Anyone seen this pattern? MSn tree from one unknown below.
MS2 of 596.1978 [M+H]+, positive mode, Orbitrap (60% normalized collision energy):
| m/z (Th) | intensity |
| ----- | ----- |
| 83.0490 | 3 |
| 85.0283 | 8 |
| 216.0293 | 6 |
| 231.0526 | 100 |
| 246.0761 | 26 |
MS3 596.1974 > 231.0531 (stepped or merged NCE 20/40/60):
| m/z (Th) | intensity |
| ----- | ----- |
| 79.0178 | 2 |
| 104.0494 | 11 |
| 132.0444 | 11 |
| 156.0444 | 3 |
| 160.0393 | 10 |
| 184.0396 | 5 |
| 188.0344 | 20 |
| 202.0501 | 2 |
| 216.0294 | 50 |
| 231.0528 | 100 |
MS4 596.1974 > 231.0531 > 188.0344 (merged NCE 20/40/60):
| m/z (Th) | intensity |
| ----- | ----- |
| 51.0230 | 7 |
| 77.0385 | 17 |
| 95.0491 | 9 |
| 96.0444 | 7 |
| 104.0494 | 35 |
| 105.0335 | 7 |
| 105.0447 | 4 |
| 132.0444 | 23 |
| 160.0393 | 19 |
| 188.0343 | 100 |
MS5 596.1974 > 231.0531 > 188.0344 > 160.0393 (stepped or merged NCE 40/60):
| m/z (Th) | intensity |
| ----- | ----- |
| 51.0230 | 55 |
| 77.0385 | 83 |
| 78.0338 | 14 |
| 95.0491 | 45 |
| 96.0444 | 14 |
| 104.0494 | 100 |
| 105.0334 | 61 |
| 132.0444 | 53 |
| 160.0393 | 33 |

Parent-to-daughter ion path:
C27H34NO14+ -(C15H25O10)-> C12H9NO4+ -(C2H3O)-> C10H6NO3+ -(CO)-> C9H6NO2+
Q: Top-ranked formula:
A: C27H33NO14
Q: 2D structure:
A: COc1c2ccoc2nc2c(OC)c(OC3OC(C)C(O)C(OC4OC(CO)C(O)C(O)C4O)C3OC(C)=O)ccc12
Q: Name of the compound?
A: Haplosidine
Q: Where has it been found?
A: Haplophyllum acutifolium
